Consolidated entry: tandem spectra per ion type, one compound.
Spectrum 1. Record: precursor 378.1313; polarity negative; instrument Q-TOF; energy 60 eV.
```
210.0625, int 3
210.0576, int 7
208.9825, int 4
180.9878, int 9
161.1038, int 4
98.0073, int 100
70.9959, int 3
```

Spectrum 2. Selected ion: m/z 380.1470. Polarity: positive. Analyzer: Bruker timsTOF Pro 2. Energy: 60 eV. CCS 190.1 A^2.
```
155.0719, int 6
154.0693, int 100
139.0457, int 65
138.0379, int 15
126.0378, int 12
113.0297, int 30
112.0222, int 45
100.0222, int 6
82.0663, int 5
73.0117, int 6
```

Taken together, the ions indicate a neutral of 379.1386 from 378.1313 as [M-H]-, 379.1397 from 380.1470 as [M+H]+.
1. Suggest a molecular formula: C18H25N3O2S2
2. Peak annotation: from the [M+H]+ precursor, 154.0693 C8H12NS+, 139.0457 C7H9NS+, 138.0379 C7H8NS+, 113.0297 C5H7NS+, 112.0222 C5H6NS+
3. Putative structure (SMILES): CCC(C)(NS(=O)(=O)c1ccc2c(c1)N(C)CCC2)c1nc(C)cs1
